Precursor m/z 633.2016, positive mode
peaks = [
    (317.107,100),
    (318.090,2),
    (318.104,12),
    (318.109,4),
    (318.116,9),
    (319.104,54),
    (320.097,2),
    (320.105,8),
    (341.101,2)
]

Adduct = [2M+H]+
Formula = C17H17ClN2O2
Instrument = Bruker timsTOF Pro 2
Collision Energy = 40 eV
Ccs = 244.0
